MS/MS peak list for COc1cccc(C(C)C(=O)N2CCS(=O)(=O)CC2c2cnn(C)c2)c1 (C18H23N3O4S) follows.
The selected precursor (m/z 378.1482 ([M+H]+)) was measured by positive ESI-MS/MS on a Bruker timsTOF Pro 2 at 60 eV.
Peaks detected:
77.0387/28 <C6H5+>
79.0544/37 <C6H7+>
83.0607/3 <C4H7N2+>
91.0547/10 <C7H7+>
92.0625/2 <C7H8+>
103.0550/41 <C8H7+>
105.0706/100 <C8H9+>
107.0611/7 <C6H7N2+>
108.0554/2 <C5H6N3+>
108.0688/8 <C6H8N2+>
109.0766/22 <C6H9N2+>
119.0493/3 <C8H7O+>
120.0579/23
135.0812/85 <C9H11O+>
